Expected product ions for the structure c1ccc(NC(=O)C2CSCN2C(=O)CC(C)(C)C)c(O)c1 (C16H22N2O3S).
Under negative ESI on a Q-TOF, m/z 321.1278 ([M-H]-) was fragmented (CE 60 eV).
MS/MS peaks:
107.038 (0.17) "C6H5NO-"
108.046 (1.00) "C6H6NO-"
118.029 (0.12) "C7H4NO-"
134.025 (0.18) "C7H4NO2-"
Collision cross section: 250.5
